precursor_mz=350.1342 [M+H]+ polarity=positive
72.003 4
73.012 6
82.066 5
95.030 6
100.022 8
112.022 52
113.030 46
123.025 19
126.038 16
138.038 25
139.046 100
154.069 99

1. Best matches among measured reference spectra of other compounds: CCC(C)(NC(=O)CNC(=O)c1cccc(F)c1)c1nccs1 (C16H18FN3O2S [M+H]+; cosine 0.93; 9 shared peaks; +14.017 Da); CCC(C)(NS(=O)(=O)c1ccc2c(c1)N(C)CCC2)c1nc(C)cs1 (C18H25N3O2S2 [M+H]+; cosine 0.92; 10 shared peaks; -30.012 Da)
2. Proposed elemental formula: C17H20FN3O2S
3. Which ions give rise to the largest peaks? 123.025 C7H7S+; 100.022 C4H6NS+; 95.030 C6H4F+; 82.066 C5H8N+
4. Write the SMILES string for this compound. CCC(C)(NC(=O)CNC(=O)c1cccc(F)c1)c1nc(C)cs1
5. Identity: 2-[(3-fluorophenyl)formamido]-N-[2-(4-methyl-1,3-thiazol-2-yl)butan-2-yl]acetamide
6. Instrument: Bruker timsTOF Pro 2
7. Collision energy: 60 eV
8. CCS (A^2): 177.7
